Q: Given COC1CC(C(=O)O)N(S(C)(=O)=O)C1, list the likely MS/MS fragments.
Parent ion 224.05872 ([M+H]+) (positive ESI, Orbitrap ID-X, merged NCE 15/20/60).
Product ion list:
68.04914 79 C4H6N+
78.98446 3 CH3O2S+
100.07537 5 C5H10NO+
146.02685 27 C5H8NO2S+
178.05322 100 C6H12NO3S+
